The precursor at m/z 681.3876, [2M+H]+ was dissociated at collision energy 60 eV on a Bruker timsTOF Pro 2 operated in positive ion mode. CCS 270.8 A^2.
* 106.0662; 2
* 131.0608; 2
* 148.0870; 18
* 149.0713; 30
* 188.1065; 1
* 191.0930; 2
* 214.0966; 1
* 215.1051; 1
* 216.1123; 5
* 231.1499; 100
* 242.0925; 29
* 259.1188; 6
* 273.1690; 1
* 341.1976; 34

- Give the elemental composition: C19H24N4O2
- Label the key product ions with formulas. 341.1976 C19H25N4O2+, 231.1499 C14H19N2O+, 149.0713 C8H9N2O+
- Double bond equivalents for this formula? 10
- Annotation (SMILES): O=C(NC1CCCCC1)c1ccc(NCc2noc(C3CC3)n2)cc1
